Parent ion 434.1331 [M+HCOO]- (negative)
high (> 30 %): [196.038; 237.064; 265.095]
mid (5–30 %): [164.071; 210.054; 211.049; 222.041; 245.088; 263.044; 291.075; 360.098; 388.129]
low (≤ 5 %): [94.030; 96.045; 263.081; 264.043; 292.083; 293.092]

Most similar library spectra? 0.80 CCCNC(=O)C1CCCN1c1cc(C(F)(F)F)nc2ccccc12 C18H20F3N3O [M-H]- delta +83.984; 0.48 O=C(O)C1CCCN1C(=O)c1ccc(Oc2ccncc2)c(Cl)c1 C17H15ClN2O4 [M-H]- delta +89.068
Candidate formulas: C20H18F3N3O2 (-0.6 ppm), C16H30Cl2FNO2S (-2.4 ppm), C12H20ClN9O4 (+5.7 ppm); 115 CHNOPSFCl formulas within 10 ppm
MolecularFormula: C20H18F3N3O2
Please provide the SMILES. c1cc(N2CCCC2C(=O)NCc2ccco2)c2ccc(C(F)(F)F)cc2n1
Which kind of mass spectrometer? Bruker timsTOF Pro 2
Which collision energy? 40 eV
CCS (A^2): 196.7
